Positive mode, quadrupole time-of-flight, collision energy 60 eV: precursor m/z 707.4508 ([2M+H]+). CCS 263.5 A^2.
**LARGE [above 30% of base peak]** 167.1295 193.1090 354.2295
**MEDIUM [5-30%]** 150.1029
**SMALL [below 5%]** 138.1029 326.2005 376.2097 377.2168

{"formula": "C20H27N5O", "fragments": "354.2295 C20H28N5O+; 193.1090 C9H13N4O+; 167.1295 C8H15N4+", "smiles": "O=C(NCc1nnc2n1CCCCC2)NCC1(c2ccccc2)CCC1", "name": "3-[(1-phenylcyclobutyl)methyl]-1-({5H,6H,7H,8H,9H-[1,2,4]triazolo[4,3-a]azepin-3-yl}methyl)urea"}
